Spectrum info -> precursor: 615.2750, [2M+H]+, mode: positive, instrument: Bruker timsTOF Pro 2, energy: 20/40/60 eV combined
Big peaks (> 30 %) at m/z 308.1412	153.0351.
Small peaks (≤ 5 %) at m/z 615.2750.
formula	C15H18FN3O3
groups	amide; methoxy; urea; benzene ring; piperidine; aryl fluoride
smiles	COc1ccc(C(=O)N2CCC3C(C2)NC(=O)N3C)c(F)c1
